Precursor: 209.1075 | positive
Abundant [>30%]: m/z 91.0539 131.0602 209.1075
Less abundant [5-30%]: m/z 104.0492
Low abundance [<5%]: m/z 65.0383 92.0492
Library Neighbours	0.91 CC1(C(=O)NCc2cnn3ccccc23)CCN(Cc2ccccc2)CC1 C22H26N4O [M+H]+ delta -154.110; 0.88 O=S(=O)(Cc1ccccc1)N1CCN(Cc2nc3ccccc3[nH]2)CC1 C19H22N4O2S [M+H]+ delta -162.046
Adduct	[M+H]+
Candidate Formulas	C14H12N2 (+0.8 ppm), C6H16N4O2S (+4.0 ppm), C11H13FN2O (-4.7 ppm)
Formula	C14H12N2
Class	Organoheterocyclic compounds > Benzimidazoles
Np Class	Alkaloids / Anthranilic acid alkaloids
Groups	benzene ring, imidazole
Smiles	c12ccccc1[nH]c(Cc1ccccc1)n2
Name	Bendazol
Reported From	Illicium verum
Instrument	Orbitrap ID-X
Collision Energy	NCE 15/20/60 merged
